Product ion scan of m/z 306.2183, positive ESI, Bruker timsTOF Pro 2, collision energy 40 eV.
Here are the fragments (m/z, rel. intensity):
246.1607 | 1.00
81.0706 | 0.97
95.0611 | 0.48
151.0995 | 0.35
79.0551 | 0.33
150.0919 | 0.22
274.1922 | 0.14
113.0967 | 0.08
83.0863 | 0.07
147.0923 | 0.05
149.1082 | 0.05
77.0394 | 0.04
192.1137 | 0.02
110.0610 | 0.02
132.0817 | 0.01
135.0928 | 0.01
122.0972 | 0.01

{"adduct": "[M+H]+", "neutral_mass": "305.2103", "precursor_ion": "C17H28N3O2+", "fragments": "246.1607 C14H20N3O+, 95.0611 C5H7N2+, 81.0706 C6H9+", "formula": "C17H27N3O2", "rdbe": "6", "groups": "amide, methoxy, pyrrolidine, pyrazole", "smiles": "COCCC1(C(=O)N2CCC(Cc3cnn(C)c3)C2)CCC1"}
